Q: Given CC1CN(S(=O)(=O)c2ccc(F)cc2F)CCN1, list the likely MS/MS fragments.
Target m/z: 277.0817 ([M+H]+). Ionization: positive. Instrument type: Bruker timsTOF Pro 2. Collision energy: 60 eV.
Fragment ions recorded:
mz_array = np.array([70.0651, 85.0761, 99.0920, 113.0200])
intensity_array = np.array([3, 100, 6, 5])
CCS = 157.3
